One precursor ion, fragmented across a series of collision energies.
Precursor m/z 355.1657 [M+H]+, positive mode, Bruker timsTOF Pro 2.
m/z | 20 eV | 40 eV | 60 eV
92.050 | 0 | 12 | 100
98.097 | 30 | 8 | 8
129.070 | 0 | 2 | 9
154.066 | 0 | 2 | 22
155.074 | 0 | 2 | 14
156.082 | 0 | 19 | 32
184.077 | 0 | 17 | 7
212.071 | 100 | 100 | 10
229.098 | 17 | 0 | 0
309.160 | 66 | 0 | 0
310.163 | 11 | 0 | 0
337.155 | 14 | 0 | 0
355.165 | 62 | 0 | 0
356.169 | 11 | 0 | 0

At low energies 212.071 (C13H10NO2+) dominates the spectrum; 92.050 (C6H6N+) does so at high energies.
{"fragments": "337.155 C20H21N2O3+, 309.160 C19H21N2O2+, 229.098 C13H13N2O2+, 212.071 C13H10NO2+, 184.077 C12H10NO+, 156.082 C11H10N+, 155.074 C11H9N+, 154.066 C11H8N+", "formula": "C20H22N2O4", "smiles": "O(Cc1cccnc1)c1cccc(C(=O)NC2(C(=O)O)CCCCC2)c1"}
